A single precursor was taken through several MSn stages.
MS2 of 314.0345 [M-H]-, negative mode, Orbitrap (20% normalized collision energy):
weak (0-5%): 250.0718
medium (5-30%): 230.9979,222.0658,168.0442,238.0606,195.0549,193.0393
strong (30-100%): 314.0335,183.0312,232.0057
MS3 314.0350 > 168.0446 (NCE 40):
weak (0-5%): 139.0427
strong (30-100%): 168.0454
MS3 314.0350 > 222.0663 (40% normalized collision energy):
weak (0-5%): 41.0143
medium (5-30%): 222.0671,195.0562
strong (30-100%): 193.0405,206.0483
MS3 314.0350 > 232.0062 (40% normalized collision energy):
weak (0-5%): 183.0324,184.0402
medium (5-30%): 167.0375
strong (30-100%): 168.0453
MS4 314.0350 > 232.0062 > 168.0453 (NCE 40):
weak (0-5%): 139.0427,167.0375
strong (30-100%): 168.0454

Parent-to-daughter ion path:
C13H8N5O3S- -(C2H2N4O2S)-> C11H6NO-
C13H8N5O3S- -(C2H2N4)-> C11H6NO3S- -(O2S)-> C11H6NO-
{"formula": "C13H9N5O3S", "smiles": "O=C1Nc2ccc(S(=O)(=O)Nc3ncn[nH]3)c3cccc1c23"}
